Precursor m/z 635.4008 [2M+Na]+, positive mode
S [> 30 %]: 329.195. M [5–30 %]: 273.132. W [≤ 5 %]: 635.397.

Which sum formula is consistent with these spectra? C16H26N4O2
Annotate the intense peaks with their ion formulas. 329.195 C16H26N4NaO2+, 273.132 C12H18N4NaO2+
Count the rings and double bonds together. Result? 6
Output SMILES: Cc1c(C(=O)N(CC(N)=O)C2CCCC2)cnn1C(C)(C)C
Which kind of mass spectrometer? Bruker timsTOF Pro 2
Energy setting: stepped 20/40/60 eV
CCS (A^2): 256.6
